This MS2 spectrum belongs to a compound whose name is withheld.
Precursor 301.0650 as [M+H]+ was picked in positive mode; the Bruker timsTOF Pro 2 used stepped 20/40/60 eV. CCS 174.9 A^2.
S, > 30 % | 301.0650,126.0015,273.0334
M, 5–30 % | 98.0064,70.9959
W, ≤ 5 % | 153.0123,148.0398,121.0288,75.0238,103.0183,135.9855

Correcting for [M+H]+, the parent compound comes out at 301.0650 - 1.0073 = 300.0577 Da.
62 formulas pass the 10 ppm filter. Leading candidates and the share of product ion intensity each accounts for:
C8H12N8OS2 +0.6 ppm, 98%
C7H14ClFN6O2S +1.9 ppm, 93%
C15H12N2O3S +2.9 ppm, 100%
C10H13ClN6OS +5.7 ppm, 100%
C9H13N6O2PS +6.3 ppm, 100%
Both C15H12N2O3S and C10H13ClN6OS account for the product ions equally. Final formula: C15H12N2O3S (+2.9 ppm, RDBE 11).
Explaining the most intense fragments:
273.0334 C13H9N2O3S+, loss of ethylene (C2H4)
153.0123 C6H5N2OS+, loss of C9H8O2
121.0288 C7H5O2+, loss of C8H8N2OS
Fragments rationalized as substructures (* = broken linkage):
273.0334 *OC(=O)c1ccc(Oc2ncnc3ccsc23)cc1
153.0123 *Oc1ncnc2ccsc12
Annotation: CCOC(=O)c1ccc(Oc2ncnc3ccsc23)cc1, C15H12N2O3S
